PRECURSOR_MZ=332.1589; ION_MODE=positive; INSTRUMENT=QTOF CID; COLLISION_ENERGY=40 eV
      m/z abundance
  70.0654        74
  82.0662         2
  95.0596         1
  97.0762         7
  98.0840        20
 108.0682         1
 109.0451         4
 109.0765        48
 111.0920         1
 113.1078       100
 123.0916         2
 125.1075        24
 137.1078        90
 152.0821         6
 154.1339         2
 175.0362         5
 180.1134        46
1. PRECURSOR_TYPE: [M+H]+
2. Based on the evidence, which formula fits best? C15H20F3N3O2
3. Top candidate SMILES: CN1CCN(CC(=O)NCc2ccccc2OC(F)(F)F)CC1
